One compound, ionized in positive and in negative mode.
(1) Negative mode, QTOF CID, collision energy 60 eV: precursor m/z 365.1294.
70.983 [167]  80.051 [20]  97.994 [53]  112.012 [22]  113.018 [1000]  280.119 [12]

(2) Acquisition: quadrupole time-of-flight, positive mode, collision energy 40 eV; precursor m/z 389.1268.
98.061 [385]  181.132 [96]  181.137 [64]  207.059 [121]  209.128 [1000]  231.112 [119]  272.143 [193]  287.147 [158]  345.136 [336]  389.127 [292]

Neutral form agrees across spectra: 366.1367 from 365.1294 as [M-H]-, 366.1376 from 389.1268 as [M+Na]+.
1. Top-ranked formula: C16H22N4O4S
2. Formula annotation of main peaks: from the [M-H]- precursor, 113.018 C4H5N2S-
3. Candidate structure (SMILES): O=C(O)c1csc(CNC(=O)C2CCCN(C(=O)N3CCCC3)C2)n1
4. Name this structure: 2-({[1-(pyrrolidine-1-carbonyl)piperidin-3-yl]formamido}methyl)-1,3-thiazole-4-carboxylic acid
